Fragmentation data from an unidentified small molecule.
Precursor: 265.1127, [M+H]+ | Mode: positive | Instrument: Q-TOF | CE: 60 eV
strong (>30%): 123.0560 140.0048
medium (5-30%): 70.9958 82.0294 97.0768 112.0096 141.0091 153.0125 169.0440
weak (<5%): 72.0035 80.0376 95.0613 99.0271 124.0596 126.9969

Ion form [M+H]+; neutral M computed as 265.1127 - 1.0073 = 264.1054.
We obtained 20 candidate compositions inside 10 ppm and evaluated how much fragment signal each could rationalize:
C9H17FN4O2S -0.8 ppm, 93%
C10H21N2O2PS -2.7 ppm, 91%
C12H16N4OS +3.6 ppm, 94%
C9H14F2N4O3 +7.7 ppm, 44%
Fragments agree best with C12H16N4OS, which has 7 rings plus double bonds and a +3.6 ppm error.
Interpreting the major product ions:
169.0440 C7H9N2OS+, loss of C5H8N2
153.0125 C6H5N2OS+, loss of C6H12N2
140.0048 C5H4N2OS+, loss of C7H13N2
123.0560 C6H7N2O+, loss of C6H10N2S
112.0096 C4H4N2S+, loss of C8H13N2O
97.0768 C5H9N2+, loss of C7H8N2OS
80.0376 C4H4N2+, loss of C8H13N2OS
Fragment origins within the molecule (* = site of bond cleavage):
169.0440 *C(=O)Nc1nc(CCC)cs1
153.0125 *CCc1csc(NC(*)=O)n1
140.0048 *Cc1csc(NC(*)=O)n1
123.0560 *C(=O)c1cc(C)nn1C
The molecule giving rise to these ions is CCCc1csc(NC(=O)c2cc(C)nn2C)n1 (C12H16N4OS).
